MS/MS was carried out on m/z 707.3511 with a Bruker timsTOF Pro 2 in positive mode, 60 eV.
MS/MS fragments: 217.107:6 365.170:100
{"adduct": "[2M+Na]+", "neutral_mass": "342.1804", "formula": "C17H22N6O2", "fragments": "365.170 C17H22N6NaO2+; 217.107 C11H13N4O+", "smiles": "O=C(NC1CCCN(c2ncc[nH]c2=O)C1)c1[nH]nc2c1CCCC2"}
